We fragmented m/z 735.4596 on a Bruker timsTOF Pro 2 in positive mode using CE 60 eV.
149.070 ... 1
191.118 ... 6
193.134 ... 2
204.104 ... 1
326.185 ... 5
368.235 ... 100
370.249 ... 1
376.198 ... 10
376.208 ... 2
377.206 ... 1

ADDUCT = [2M+H]+
FORMULA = C22H29N3O2
SMILES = CCCN(CC)c1ccc(C(=O)N2CCc3cccc(OC)c3CC2)cn1
